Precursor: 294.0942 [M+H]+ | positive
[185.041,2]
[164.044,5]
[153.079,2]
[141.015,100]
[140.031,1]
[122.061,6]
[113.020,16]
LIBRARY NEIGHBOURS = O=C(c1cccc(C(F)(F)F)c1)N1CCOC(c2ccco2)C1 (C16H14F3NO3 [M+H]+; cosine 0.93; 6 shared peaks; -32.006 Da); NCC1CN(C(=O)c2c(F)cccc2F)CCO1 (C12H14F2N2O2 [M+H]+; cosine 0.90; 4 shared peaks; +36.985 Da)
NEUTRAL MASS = 293.0863
FORMULA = C15H13F2NO3
SMILES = O=C(c1cccc(F)c1F)N1CCOC(c2ccco2)C1
INSTRUMENT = Bruker timsTOF Pro 2
COLLISION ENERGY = 40 eV
CCS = 159.9
